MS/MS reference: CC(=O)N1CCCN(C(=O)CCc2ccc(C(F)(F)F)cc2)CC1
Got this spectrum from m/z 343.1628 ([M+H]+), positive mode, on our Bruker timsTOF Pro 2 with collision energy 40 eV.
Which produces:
100.076 100 C5H10NO+
153.052 75
143.119 75 C7H15N2O+
101.108 68 C5H13N2+
173.058 45 C9H8F3+
258.111 14 C13H15F3NO+
126.092 12 C7H12NO+
133.046 11
84.081 8 C5H10N+
72.044 5 C3H6NO+
127.089 5
99.092 4 C5H11N2+
323.156 4 C17H21F2N2O2+
159.043 3 C8H6F3+
181.047 3
281.147 3
301.153 2 C15H20F3N2O+
226.105 2
261.140 2
